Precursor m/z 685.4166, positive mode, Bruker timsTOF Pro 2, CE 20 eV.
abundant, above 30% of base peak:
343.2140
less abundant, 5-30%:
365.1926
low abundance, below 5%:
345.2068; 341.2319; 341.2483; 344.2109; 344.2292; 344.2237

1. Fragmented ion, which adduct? [2M+H]+
2. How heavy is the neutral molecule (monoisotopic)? 342.2056
3. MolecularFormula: C19H26N4O2
4. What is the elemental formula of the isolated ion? C38H53N8O4+
5. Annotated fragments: 343.2140 C19H27N4O2+
